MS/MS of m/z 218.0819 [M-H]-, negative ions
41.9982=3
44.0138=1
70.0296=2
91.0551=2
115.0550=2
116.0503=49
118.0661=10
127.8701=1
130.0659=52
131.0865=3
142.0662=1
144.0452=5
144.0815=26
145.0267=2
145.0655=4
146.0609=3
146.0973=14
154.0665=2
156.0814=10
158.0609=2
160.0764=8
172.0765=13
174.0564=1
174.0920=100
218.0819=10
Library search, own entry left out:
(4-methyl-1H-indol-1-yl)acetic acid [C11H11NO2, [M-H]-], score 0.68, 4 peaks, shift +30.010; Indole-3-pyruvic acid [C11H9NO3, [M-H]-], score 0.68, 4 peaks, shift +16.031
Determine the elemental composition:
C12H13NO3
What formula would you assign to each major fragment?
174.0920 C11H12NO-, 146.0973 C10H12N-, 144.0815 C10H10N-, 130.0659 C9H8N-, 116.0503 C8H6N-
Proposed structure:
c1cccc2c1CCCC(=O)N2CC(=O)O
Instrument:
Orbitrap ID-X
CE:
NCE 30
